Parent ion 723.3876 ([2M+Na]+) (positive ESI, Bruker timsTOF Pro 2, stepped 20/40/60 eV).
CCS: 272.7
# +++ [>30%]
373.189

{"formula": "C22H26N2O2", "precursor_ion": "C44H52N4NaO4+", "fragments": "373.189 C22H26N2NaO2+", "rdbe": "11"}
